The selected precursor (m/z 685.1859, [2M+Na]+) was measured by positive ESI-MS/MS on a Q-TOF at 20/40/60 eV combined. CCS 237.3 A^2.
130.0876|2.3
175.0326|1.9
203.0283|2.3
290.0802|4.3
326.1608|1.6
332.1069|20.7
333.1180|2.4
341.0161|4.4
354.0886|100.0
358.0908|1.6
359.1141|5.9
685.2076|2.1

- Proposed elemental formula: C16H17N3O3S
- Label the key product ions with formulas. 354.0886 C16H17N3NaO3S+
- Identify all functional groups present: carboxylic acid, amide, pyridine, pyrrolidine, thiazole
- What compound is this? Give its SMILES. C1CC(C)(C(=O)O)CN1C(=O)Cc1csc(-c2cccnc2)n1
